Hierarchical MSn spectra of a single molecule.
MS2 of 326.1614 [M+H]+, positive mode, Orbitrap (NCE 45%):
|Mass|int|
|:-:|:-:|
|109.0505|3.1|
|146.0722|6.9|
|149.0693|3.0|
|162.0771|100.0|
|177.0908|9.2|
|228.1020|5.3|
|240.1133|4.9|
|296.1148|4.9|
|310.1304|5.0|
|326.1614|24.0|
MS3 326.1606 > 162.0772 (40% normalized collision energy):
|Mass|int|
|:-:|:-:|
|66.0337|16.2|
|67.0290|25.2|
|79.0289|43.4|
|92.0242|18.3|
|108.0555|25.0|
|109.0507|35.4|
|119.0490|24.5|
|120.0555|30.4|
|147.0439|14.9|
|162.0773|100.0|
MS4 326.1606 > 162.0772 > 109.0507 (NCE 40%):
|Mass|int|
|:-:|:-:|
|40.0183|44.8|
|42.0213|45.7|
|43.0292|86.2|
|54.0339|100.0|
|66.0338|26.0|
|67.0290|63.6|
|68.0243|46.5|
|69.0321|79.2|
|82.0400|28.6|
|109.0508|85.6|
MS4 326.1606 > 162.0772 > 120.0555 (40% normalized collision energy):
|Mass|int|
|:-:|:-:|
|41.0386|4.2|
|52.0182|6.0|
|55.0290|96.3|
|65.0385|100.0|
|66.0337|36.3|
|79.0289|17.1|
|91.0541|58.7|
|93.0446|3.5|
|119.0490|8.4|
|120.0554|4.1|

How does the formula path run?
C17H20N5O2+ -(C10H12O2)-> C7H8N5+ -(C3H3N)-> C4H5N4+
C17H20N5O2+ -(C10H12O2)-> C7H8N5+ -(CH2N2)-> C6H6N3+
- Formula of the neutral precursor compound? C17H19N5O2
- What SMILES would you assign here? COc1cc2c(cc1OC)CN(c1cc(C)nc3ncnn13)CC2
- State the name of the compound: 6,7-dimethoxy-2-{5-methyl-[1,2,4]triazolo[1,5-a]pyrimidin-7-yl}-1,2,3,4-tetrahydroisoquinoline
